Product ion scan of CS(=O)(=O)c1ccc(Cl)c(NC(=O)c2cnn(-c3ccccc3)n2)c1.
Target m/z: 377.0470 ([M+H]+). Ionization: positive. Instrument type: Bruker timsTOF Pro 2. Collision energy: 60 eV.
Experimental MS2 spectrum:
strong (>30%): 117.0453 172.0513 89.0388 116.0501
medium (5-30%): 77.0389 90.0339 109.9922 65.0389
weak (<5%): 145.0403 104.0506 280.0529 63.0231
Ion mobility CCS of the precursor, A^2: 191.7
